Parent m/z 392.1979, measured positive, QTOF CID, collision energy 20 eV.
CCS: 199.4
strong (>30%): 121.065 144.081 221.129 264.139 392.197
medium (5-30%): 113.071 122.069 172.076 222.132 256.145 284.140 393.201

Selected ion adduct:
[M+H]+
What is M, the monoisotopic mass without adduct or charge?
391.1896
Precursor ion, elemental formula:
C23H26N3O3+
Formula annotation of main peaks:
256.145 C15H18N3O+, 221.129 C12H17N2O2+, 172.076 C11H10NO+, 144.081 C10H10N+, 121.065 C8H9O+
Annotation, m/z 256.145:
C15H18N3O+
Loss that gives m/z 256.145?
C8H8O2
Hallmark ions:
121.065 = methoxybenzyl
Identify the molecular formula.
C23H25N3O3
What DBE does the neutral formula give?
13
Which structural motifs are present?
amide; lactam; methoxy; benzene ring; indole
Tentative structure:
COc1ccc(CN2CCC(NC(=O)Cc3c[nH]c4c(C)cccc34)C2=O)cc1
